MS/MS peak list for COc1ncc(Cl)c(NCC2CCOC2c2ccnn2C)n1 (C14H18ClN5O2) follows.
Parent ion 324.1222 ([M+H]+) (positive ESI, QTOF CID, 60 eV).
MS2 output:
87.9950	10
95.0607	11
115.0060	9
122.0844	12
129.0218	9
143.0013	100
172.0281	17
